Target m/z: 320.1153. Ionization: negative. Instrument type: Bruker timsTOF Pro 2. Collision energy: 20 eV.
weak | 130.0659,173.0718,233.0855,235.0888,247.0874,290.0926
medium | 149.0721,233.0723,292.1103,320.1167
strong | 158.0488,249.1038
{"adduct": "[M-H]-", "fragments": "233.0723 C15H9N2O-, 149.0721 C8H9N2O-", "formula": "C17H15N5O2", "smiles": "c1ccc(C(=O)Nc2ccc(CC(N)=O)cc2)c(-n2ccnn2)c1"}
